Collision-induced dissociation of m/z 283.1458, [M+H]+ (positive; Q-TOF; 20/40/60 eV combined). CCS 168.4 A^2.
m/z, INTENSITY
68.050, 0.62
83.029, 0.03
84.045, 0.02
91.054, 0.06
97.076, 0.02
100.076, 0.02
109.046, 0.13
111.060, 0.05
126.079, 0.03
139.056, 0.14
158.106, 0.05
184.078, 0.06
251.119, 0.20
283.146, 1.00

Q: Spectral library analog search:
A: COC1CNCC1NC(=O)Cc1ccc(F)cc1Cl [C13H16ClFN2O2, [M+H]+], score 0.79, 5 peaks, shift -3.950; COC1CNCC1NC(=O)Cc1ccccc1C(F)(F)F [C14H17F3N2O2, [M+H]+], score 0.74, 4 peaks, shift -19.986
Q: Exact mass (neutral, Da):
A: 282.1380
Q: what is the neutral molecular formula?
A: C14H19FN2O3
Q: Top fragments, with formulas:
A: 251.119 C13H16FN2O2+, 184.078 C9H11FNO2+, 158.106 C7H14N2O2+, 139.056 C8H8FO+, 111.060 C7H8F+, 109.046 C7H6F+, 91.054 C7H7+, 68.050 C4H6N+
Q: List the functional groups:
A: amide, methoxy, secondary amine, benzene ring, pyrrolidine, aryl fluoride
Q: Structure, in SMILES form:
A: COC1CNCC1NC(=O)COc1cc(C)ccc1F
Q: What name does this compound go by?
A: 2-(2-fluoro-5-methylphenoxy)-N-(4-methoxypyrrolidin-3-yl)acetamide
